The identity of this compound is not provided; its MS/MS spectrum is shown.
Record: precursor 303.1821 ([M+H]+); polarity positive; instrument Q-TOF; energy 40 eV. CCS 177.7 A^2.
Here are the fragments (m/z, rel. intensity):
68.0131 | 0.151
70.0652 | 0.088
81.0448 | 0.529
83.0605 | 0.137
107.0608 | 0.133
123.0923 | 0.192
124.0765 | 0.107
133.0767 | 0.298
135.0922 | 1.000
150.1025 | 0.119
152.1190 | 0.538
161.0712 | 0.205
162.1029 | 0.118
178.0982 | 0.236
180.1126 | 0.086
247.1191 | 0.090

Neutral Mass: 302.1743
Precursor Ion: C16H23N4O2+
Fragments: 178.0982 C9H12N3O+; 152.1190 C8H14N3+; 135.0922 C8H11N2+; 133.0767 C8H9N2+; 81.0448 C4H5N2+
Formula: C16H22N4O2
Rdbe: 8
Groups: amide; piperidine; pyrazole
Smiles: C1CC(c2ccn[nH]2)CN(C(=O)c2cc(C(C)CC)no2)C1
